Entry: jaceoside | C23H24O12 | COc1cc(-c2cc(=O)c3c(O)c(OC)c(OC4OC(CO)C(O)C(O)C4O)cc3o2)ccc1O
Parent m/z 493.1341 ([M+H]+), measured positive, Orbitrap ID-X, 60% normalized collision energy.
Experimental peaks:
316.0583 100 C16H12O7+
301.0351 12 C15H9O7+
331.0816 10 C17H15O7+
168.0058 6
273.0400 4 C14H9O6+
186.0164 3
